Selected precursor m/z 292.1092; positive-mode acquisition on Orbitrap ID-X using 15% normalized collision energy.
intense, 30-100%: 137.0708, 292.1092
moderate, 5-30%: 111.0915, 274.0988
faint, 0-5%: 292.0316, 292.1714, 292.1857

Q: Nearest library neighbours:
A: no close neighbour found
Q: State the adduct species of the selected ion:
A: [M+H]+
Q: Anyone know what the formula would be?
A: C14H14FN3O3
Q: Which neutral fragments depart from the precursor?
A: H2O (water) to 274.0988
Q: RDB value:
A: 9
Q: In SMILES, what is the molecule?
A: Cc1nn(C)c(C)c1C(=O)Nc1ccc(F)c(C(=O)O)c1
